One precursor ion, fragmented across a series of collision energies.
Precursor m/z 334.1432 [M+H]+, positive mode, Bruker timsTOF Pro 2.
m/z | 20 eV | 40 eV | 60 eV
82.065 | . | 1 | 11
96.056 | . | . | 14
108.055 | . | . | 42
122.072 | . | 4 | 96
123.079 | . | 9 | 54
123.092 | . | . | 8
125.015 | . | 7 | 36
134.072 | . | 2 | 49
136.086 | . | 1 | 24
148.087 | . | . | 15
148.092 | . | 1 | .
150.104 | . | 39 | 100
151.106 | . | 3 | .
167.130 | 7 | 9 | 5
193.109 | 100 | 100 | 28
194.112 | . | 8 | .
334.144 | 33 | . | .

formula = C16H20ClN5O
smiles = Cn1cnnc1C1CCN(C(=O)NCc2ccccc2Cl)CC1
